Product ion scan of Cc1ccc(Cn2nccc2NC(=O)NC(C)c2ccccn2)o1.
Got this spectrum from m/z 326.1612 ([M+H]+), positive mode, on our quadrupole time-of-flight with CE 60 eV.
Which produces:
big peaks [> 30 %]:
95.050 / 106.066
mid-size peaks [5–30 %]:
78.034 / 110.035
small peaks [≤ 5 %]:
84.056
